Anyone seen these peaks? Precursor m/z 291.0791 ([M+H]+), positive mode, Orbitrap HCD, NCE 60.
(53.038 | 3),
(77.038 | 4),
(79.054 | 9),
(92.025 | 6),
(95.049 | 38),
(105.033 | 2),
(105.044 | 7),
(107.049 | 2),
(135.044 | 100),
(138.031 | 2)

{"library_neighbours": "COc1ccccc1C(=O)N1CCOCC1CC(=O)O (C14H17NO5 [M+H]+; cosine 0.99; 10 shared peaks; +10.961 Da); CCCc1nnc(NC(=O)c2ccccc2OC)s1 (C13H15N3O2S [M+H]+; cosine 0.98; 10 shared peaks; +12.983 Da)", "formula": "C14H14N2O3S", "fragments": "135.044 C8H7O2+; 95.049 C6H7O+; 79.054 C6H7+", "smiles": "COc1ccccc1C(=O)Nc1nc2c(s1)COCC2"}
